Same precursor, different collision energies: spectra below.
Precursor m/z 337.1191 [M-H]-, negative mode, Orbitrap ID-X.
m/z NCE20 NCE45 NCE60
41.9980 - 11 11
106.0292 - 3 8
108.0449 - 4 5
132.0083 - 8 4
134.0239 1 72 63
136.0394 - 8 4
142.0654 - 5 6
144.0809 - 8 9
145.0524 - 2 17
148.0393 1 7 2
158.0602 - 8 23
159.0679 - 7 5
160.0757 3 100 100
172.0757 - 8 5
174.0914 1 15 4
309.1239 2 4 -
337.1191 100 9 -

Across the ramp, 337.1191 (C19H17N2O4-) is the base peak at the low end and 160.0757 (C10H10NO-) at the high end.
Q: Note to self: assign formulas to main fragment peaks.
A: 174.0914 C11H12NO-, 160.0757 C10H10NO-, 158.0602 C10H8NO-, 145.0524 C9H7NO-, 134.0239 C7H4NO2-, 41.9980 CNO-
Q: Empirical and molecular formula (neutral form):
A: C19H18N2O4
Q: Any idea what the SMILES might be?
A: C1(C)(C)C(=O)N(CC(=O)Nc2ccc3c(c2)OCO3)c2ccccc21
Q: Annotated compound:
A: N-(2H-1,3-BENZODIOXOL-5-YL)-2-(3,3-DIMETHYL-2-OXO-2,3-DIHYDRO-1H-INDOL-1-YL)ACETAMIDE
